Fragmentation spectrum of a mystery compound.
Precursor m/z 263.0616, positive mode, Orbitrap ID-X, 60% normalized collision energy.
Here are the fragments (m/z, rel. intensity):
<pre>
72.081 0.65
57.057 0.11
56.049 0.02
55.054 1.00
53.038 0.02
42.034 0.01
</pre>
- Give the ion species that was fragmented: [M+H]+
- Molecular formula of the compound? C10H15ClN2O2S
- Any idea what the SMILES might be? CC(C)(CN)NS(=O)(=O)c1ccccc1Cl
